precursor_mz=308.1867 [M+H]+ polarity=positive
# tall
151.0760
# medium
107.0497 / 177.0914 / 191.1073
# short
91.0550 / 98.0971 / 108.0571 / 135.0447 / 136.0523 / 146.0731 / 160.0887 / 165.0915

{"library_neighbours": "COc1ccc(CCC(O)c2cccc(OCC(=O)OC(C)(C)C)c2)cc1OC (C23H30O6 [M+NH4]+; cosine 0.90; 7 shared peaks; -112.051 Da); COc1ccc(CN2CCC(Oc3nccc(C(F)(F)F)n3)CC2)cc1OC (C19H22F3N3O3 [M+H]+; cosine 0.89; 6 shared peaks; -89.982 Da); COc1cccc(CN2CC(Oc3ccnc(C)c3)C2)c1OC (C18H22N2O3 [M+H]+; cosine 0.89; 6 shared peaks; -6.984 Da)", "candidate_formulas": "C17H25NO4 (+3.5 ppm), C15H22FN5O (-4.6 ppm), C12H23F2N5O2 (-8.3 ppm); 16 CHNOPSFCl formulas within 10 ppm", "formula": "C17H25NO4", "fragments": "191.1073 C12H15O2+; 177.0914 C11H13O2+; 160.0887 C11H12O+; 151.0760 C9H11O2+; 146.0731 C10H10O+; 108.0571 C7H8O+; 107.0497 C7H7O+; 98.0971 C6H12N+", "smiles": "COc1ccc(CCC2CCCCN2CC(=O)O)cc1OC", "name": "2-{2-[2-(3,4-dimethoxyphenyl)ethyl]piperidin-1-yl}acetic acid", "instrument": "Bruker timsTOF Pro 2", "collision_energy": "40 eV", "ccs": "168.9"}
